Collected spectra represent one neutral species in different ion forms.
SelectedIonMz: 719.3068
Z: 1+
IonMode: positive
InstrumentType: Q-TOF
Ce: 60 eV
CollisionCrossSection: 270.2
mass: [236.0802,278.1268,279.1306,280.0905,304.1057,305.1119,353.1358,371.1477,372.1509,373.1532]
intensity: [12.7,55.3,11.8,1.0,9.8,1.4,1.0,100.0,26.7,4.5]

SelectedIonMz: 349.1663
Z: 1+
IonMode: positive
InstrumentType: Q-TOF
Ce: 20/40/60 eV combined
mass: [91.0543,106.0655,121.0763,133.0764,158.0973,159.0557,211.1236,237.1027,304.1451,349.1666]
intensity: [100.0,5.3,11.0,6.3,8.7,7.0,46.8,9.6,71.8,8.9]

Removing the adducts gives 348.1588 from 719.3068 as [2M+Na]+, 348.1590 from 349.1663 as [M+H]+.
1. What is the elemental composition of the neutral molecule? C20H20N4O2
2. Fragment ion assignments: from the [M+H]+ precursor, 304.1451 C19H18N3O+, 237.1027 C15H13N2O+, 211.1236 C14H15N2+, 121.0763 C7H9N2+, 91.0543 C7H7+
3. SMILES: NC(=O)CN(Cc1ccccc1)c1cccc(NC(=O)c2ccc[nH]2)c1
